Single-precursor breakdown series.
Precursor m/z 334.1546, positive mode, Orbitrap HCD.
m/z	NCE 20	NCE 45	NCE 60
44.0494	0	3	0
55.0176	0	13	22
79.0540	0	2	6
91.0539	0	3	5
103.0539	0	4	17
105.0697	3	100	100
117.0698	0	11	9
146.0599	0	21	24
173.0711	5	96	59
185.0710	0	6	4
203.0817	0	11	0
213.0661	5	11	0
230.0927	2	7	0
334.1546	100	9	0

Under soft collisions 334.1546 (C20H20N3O2+) leads; under hard collisions 105.0697 (C8H9+) leads.
ADDUCT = [M+H]+
FORMULA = C20H19N3O2
SMILES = CC(NC(=O)Cn1cnc(-c2ccccc2)cc1=O)c1ccccc1
